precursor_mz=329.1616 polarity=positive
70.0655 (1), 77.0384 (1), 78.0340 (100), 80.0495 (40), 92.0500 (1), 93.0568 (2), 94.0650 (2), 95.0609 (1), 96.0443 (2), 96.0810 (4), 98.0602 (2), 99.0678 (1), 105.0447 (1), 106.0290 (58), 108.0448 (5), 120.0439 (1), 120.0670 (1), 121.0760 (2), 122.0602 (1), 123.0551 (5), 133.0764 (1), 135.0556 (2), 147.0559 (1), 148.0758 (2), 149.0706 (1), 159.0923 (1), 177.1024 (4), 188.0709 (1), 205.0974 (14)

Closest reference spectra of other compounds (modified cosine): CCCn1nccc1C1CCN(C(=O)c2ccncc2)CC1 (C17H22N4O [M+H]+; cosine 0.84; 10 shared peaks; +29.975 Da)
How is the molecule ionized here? [M+H]+
Identify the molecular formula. C17H20N4O3
Which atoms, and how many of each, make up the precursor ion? C17H21N4O3+
Main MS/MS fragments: 106.0290 C6H4NO+, 80.0495 C5H6N+, 78.0340 C5H4N+
Which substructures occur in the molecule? amide, alcohol, pyridine, piperidine
Predicted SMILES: O=C(c1ccncc1)N1CCCC(O)(Cc2nc(C3CC3)no2)C1
Instrument: Bruker timsTOF Pro 2
Energy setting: 60 eV
Collision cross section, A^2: 178.2
